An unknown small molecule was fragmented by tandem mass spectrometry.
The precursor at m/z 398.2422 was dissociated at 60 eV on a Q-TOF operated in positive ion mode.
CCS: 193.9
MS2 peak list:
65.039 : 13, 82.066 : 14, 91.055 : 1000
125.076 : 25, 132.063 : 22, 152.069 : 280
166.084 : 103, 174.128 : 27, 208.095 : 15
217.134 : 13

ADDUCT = [M+H]+
FORMULA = C21H30F3N3O
GROUPS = tertiary amine; urea; benzene ring; piperidine; trifluoromethyl
SMILES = CC1(C)CN(C(=O)NC2CCN(Cc3ccccc3)CC2)CCC1C(F)(F)F
